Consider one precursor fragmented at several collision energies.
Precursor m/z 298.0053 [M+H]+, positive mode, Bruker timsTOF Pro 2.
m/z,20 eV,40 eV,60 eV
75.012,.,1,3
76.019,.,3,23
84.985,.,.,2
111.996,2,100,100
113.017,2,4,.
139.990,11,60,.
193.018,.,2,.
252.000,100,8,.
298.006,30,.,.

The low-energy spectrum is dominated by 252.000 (C10H7ClN3OS+), the high-energy spectrum by 111.996 (C5H3ClN+).
1. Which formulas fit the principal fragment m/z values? 252.000 C10H7ClN3OS+, 139.990 C6H3ClNO+, 111.996 C5H3ClN+, 76.019 C5H2N+
2. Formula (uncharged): C11H8ClN3O3S
3. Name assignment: 2-[2-(5-chloropyridine-2-amido)-1,3-thiazol-4-yl]acetic acid
4. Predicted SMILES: O=C(O)Cc1csc(NC(=O)c2ccc(Cl)cn2)n1
